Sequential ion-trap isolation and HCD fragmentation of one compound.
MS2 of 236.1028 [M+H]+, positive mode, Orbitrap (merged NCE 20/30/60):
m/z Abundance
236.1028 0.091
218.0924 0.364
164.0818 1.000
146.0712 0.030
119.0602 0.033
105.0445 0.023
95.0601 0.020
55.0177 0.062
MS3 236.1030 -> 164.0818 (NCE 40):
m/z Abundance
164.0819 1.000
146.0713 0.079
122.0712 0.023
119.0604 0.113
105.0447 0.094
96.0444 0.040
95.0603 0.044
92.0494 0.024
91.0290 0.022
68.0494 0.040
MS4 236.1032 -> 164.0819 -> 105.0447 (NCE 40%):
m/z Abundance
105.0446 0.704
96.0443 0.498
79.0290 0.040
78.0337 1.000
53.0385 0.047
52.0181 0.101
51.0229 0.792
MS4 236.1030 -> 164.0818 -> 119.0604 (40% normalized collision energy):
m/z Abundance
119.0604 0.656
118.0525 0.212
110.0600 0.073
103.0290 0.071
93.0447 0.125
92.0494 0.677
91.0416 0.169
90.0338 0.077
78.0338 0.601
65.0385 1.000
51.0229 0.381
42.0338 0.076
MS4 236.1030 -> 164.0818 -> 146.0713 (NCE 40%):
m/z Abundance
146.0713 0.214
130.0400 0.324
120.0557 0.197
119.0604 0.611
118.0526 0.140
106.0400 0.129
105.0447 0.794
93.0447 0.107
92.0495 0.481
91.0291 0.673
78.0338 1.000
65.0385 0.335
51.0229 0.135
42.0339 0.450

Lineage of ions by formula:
C11H14N3O3+ -(C3H4O2)-> C8H10N3O+ -(C2H5NO)-> C6H5N2+
C11H14N3O3+ -(C3H4O2)-> C8H10N3O+ -(CH3NO)-> C7H7N2+
C11H14N3O3+ -(C3H4O2)-> C8H10N3O+ -(H2O)-> C8H8N3+
- What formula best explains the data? C11H13N3O3
- Structural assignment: C(=O)(O)CCn1c(=O)cc(C)c2cn(C)nc21
